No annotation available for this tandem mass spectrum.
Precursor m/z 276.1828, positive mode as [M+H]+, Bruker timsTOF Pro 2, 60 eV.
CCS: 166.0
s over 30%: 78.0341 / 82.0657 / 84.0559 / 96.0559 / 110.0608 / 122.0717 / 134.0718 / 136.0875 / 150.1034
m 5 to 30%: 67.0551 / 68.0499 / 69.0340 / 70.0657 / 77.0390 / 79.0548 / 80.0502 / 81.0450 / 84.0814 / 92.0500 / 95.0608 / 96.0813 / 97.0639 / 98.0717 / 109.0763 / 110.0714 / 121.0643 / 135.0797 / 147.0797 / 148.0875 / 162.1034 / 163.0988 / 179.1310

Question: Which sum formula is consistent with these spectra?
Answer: C14H21N5O
Question: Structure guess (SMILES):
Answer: C1CCCC(c2n[nH]c(C)n2)N1Cc1nc(C)c(C)o1
